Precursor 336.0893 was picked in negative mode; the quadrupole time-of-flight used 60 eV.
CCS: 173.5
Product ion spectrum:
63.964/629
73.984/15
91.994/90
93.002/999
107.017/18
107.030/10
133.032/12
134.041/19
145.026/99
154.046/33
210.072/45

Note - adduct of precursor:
[M-H]-
MONOISOTOPIC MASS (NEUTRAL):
337.0959
From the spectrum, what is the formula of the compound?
C14H18F3NO3S
Give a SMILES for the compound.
CC(C)S(=O)(=O)C(C)C(=O)NCc1ccc(C(F)(F)F)cc1
